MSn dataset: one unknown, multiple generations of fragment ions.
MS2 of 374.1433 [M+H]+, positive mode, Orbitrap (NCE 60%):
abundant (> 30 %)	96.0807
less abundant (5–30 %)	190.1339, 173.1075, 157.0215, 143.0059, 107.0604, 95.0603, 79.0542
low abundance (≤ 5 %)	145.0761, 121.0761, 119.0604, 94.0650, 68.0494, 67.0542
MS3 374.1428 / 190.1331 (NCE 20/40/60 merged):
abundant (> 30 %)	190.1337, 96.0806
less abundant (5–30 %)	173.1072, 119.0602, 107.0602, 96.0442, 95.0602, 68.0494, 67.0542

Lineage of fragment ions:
C20H22ClFN3O+, minus C9H6ClFO gives C11H16N3+
Empirical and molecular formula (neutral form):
C20H21ClFN3O
What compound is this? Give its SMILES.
O=C(CCc1ccc(F)c(Cl)c1)N1CCC2CN(c3ccccn3)CC21
